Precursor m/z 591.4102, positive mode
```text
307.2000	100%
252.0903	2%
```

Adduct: [2M+Na]+. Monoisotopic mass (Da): 284.2100. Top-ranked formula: C15H28N2O3. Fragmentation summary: 307.2000 C15H28N2NaO3+. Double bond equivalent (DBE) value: 3. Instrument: Bruker timsTOF Pro 2. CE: 40 eV. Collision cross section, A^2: 242.0.
